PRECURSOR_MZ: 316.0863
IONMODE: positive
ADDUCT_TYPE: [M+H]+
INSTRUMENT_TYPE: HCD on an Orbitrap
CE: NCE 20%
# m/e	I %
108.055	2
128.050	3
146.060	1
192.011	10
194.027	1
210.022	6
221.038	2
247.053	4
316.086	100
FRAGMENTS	247.053 C12H11N2O2S+; 192.011 C9H6NO2S+
FORMULA	C14H13N5O2S
GROUPS	sulfonamide, benzene ring, pyridine
SMILES	O=S(=O)(c1cccc2cccnc12)N1CC(n2nccn2)C1
